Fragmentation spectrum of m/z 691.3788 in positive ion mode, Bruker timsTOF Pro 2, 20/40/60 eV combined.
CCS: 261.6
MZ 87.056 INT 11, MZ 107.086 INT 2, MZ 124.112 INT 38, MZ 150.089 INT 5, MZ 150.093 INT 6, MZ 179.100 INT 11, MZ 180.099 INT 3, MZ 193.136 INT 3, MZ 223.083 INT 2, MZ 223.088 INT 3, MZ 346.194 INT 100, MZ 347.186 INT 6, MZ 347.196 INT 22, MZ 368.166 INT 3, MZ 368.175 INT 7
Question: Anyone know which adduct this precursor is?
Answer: [2M+H]+
Question: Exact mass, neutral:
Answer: 345.1853
Question: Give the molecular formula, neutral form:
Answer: C19H24FN3O2
Question: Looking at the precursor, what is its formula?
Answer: C38H49F2N6O4+
Question: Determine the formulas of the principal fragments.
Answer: 124.112 C8H14N+; 87.056 C3H7N2O+
Question: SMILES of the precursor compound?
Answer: O=C(Cc1cccc(F)c1)NCCNC(=O)N1CC2CC=CCC2C1
